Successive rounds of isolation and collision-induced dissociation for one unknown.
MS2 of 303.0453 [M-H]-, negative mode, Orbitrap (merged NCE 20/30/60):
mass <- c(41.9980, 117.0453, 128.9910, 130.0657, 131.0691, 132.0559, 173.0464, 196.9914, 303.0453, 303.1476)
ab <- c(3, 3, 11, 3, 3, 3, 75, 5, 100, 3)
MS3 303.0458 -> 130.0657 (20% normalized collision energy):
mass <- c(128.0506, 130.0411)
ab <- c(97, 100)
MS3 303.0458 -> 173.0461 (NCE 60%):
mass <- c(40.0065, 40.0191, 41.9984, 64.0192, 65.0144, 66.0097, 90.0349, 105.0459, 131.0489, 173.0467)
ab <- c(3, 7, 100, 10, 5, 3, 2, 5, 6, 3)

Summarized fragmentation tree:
C14H9ClFN4O- -(C6H4ClF)-> C8H5N4O-
1. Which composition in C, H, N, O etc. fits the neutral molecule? C14H10ClFN4O
2. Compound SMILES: Clc1ccc(F)cc1C(=O)Nc1nnc2cc(C)ccn12
